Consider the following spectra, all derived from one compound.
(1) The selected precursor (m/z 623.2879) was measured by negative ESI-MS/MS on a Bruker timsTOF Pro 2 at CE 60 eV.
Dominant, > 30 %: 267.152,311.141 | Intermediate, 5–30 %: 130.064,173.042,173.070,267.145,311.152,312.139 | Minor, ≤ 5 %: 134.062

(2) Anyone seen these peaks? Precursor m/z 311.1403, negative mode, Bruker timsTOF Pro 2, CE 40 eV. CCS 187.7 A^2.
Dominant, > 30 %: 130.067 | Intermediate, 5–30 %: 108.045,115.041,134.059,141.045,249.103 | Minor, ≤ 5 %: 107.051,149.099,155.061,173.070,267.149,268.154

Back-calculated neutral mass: 312.1476 from 623.2879 as [2M-H]-, 312.1476 from 311.1403 as [M-H]-.
{"formula": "C18H20N2O3", "fragments": "from the [M-H]- precursor, 249.103 C16H13N2O-, 141.045 C9H5N2-, 134.059 C8H8NO-, 130.067 C9H8N-, 108.045 C6H6NO-", "smiles": "C1CC2(CCN1C(=O)c1cccc3c1ccn3C)CC2C(=O)O", "name": "6-(1-methyl-1H-indole-4-carbonyl)-6-azaspiro[2.5]octane-1-carboxylic acid"}
